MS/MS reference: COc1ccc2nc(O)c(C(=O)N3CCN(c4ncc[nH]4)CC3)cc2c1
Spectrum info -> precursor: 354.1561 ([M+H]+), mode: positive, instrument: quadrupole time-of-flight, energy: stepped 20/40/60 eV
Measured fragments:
strong (30-100%)	152.069 158.060 [C10H8NO+]
medium (5-30%)	130.059 130.065 [C9H8N+] 132.083 [C9H10N+] 160.075 [C10H10NO+] 175.087 [C10H11N2O+] 186.066 337.128 354.154
weak (0-5%)	85.066 91.053 118.062 145.087 158.055 175.094
